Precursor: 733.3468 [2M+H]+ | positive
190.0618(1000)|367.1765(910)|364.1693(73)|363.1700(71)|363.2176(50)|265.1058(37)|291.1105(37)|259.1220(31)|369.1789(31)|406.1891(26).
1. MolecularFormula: C20H22N4O3
2. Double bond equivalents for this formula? 12
3. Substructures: amide, methoxy, benzene ring, pyridine, pyrrolidine, pyrazole
4. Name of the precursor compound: 1-{4-methoxy-1-methyl-1H-pyrazolo[3,4-b]pyridine-5-carbonyl}-2-(4-methoxyphenyl)pyrrolidine
5. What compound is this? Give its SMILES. COc1ccc(C2CCCN2C(=O)c2cnc3c(cnn3C)c2OC)cc1
6. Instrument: Bruker timsTOF Pro 2
7. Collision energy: 40 eV
8. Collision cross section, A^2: 254.8
